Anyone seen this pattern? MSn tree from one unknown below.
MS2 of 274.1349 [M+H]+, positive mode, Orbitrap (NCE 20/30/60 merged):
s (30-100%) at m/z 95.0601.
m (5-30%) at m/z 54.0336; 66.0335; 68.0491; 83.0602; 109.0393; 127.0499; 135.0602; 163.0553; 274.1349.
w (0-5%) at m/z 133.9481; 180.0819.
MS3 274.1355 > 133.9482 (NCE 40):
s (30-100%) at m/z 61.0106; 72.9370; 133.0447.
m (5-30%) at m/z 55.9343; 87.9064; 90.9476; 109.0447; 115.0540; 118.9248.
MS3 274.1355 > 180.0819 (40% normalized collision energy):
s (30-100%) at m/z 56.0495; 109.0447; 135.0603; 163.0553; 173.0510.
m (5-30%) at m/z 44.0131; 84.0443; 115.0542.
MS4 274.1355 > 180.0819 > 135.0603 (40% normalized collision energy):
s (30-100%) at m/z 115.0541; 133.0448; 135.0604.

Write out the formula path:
C15H17FN3O+ -(C5H6N2)-> C10H11FNO+ -(CH3NO)-> C9H8F+
{"formula": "C15H16FN3O", "smiles": "Cc1[nH]ncc1CNC(=O)C1CC1c1ccc(F)cc1"}
